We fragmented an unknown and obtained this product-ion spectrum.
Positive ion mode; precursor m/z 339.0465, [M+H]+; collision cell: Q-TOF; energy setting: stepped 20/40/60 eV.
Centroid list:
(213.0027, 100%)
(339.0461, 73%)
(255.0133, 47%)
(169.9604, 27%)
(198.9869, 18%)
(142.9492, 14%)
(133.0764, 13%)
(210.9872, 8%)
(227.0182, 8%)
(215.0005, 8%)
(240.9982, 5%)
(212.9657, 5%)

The [M+H]+ assignment implies a neutral mass of 339.0465 - 1.0073 = 338.0392 Da.
Allowing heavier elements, C13H15BrN4O2 fits at +4.1 ppm (RDBE 8).
Observed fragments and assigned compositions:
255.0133 C10H12BrN2O+, loss of C3H4N2O
227.0182 C9H12BrN2+, loss of C4H4N2O2
213.0027 C8H10BrN2+, loss of C5H6N2O2
210.9872 C8H8BrN2+, loss of C5H8N2O2
198.9869 C7H8BrN2+, loss of C6H8N2O2
169.9604 C6H5BrN+, loss of C7H11N3O2
133.0764 C8H9N2+, loss of C5H7BrN2O2
Parts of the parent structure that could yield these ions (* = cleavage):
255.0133 *C1CN(c2ccc(Br)c(C)n2)CCO1
227.0182 *CCN(C*)c1ccc(Br)c(C)n1
169.9604 *c1ccc(Br)c(C)n1
Output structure n1c(N2CCOC(c3nnc(C)o3)C2)ccc(Br)c1C, formula C13H15BrN4O2.
